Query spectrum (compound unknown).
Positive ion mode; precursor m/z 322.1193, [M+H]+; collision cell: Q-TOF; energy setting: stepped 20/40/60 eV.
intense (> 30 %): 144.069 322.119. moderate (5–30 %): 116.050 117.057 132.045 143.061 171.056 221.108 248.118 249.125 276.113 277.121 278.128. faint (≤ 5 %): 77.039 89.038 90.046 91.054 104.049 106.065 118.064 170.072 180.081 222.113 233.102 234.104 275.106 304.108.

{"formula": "C18H15N3O3", "smiles": "c1cc(C(=O)Nc2cccc(CC(=O)O)c2)ccc1-n1ccnc1"}
